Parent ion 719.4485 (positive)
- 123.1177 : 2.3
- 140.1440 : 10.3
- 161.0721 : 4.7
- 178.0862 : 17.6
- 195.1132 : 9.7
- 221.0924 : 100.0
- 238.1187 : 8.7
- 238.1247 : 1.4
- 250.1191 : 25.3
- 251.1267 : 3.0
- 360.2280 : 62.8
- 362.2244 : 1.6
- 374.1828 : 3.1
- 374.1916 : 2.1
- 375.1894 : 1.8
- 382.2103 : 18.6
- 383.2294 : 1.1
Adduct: [2M+H]+
Formula: C20H29N3O3
Fragments: 360.2280 C20H30N3O3+, 250.1191 C12H16N3O3+, 238.1187 C11H16N3O3+, 221.0924 C11H13N2O3+, 195.1132 C10H15N2O2+, 178.0862 C10H12NO2+, 161.0721 C9H9N2O+, 140.1440 C9H18N+
Smiles: COCC(=O)Nc1cccc(CNC(=O)N2CC3CCCCCCC32)c1
Instrument: Bruker timsTOF Pro 2
Collision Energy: 40 eV
Ccs: 269.4
